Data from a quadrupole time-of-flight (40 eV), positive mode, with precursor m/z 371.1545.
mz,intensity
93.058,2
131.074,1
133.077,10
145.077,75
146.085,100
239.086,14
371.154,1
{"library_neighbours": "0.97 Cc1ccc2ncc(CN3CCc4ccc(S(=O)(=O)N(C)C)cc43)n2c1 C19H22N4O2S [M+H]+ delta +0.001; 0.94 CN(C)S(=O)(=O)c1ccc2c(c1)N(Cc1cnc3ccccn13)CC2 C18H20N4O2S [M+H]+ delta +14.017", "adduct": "[M+H]+", "formula": "C19H22N4O2S", "fragments": "146.085 C9H10N2+; 145.077 C9H9N2+; 133.077 C8H9N2+", "name": "N-ethyl-1-({7-methylimidazo[1,2-a]pyridin-3-yl}methyl)-2,3-dihydro-1H-indole-6-sulfonamide", "smiles": "N(CC)S(=O)(=O)c1ccc2c(c1)N(Cc1cnc3cc(C)ccn13)CC2"}
